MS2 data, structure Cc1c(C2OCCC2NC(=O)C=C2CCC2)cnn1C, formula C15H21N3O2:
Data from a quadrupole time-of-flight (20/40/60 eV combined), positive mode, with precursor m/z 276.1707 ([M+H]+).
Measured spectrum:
data <- data.frame(mz = c(95.0507, 109.0772, 147.0928, 152.1195, 164.1194, 180.1030, 182.1303),
  I = c(36, 6, 4, 8, 26, 15, 100))
